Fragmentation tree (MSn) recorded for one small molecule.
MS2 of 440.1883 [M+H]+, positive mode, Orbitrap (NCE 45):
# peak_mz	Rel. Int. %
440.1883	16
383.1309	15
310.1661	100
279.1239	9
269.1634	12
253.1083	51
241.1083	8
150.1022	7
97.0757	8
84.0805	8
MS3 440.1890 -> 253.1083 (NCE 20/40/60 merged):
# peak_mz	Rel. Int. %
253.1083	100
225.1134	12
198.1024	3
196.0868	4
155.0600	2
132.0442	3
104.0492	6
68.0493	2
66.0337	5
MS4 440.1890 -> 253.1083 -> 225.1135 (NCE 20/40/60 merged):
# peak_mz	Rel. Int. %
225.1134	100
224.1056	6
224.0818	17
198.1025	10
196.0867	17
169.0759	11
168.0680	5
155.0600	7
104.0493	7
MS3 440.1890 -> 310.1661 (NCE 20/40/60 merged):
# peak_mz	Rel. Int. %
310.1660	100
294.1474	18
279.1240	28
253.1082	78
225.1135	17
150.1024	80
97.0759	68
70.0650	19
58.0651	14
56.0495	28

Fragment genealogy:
C23H24F2N5O2+ -(C9H11F2NO)-> C14H13N4O+ -(CO)-> C13H13N4+
C23H24F2N5O2+ -(C6H4F2O)-> C17H20N5O+
What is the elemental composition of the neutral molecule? C23H23F2N5O2
Structure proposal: CN1CCN(c2ccc(-c3cccc(NC(=O)COc4ccc(F)cc4F)c3)nn2)CC1
